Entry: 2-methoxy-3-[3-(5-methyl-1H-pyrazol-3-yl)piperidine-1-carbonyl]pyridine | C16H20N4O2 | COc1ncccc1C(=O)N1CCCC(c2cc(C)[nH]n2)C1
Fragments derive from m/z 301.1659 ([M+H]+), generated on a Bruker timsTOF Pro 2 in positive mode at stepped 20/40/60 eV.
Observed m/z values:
m/z 136.0397 | 100 / 301.1666 | 57 / 78.0336 | 28 / 80.0492 | 9 / 180.1501 | 8 / 108.0447 | 6 / 106.0290 | 5 / 122.0236 | 5 / 163.1237 | 3
Collision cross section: 168.7
